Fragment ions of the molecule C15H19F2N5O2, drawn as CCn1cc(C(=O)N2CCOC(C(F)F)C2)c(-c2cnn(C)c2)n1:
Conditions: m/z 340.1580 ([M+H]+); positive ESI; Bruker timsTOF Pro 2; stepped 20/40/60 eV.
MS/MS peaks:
strong (>30%): 175.062 [C8H7N4O+] 203.093 [C10H11N4O+] 340.159 [C15H20F2N5O2+]
medium (5-30%): 120.056 134.035 [C6H4N3O+] 148.051 [C7H6N3O+] 160.038 176.070
weak (<5%): 74.004 108.056 [C5H6N3+] 119.061 121.040 [C6H5N2O+] 132.056 162.067 164.053 [C6H8F2NO2+]
